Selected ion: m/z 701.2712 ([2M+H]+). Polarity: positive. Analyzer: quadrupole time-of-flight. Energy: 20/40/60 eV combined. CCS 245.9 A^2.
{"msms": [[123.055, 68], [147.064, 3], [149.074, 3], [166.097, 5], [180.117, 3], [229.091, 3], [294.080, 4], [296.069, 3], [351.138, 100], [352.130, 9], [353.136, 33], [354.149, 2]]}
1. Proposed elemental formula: C17H20ClFN4O
2. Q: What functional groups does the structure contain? amide, aniline nitrogen, benzene ring, piperazine, pyrazole, aryl fluoride, aryl chloride
3. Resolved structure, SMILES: Cc1[nH]nc(C(=O)N2CCN(c3ccc(Cl)c(F)c3)CC2C)c1C
